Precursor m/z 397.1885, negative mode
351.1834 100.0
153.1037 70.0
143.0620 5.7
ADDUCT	[M+HCOO]-
FORMULA	C20H24N4O2
NEUTRAL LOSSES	CH2O2 (formic acid from the adduct) to 351.1834
RDBE	11
GROUPS	amide, benzene ring, pyrrolidine, pyrazole
SMILES	O=C(NC1CC1)C1CCCN1C(=O)CCc1cnn(-c2ccccc2)c1
INSTRUMENT	Bruker timsTOF Pro 2
COLLISION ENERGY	20/40/60 eV combined
CCS	195.5
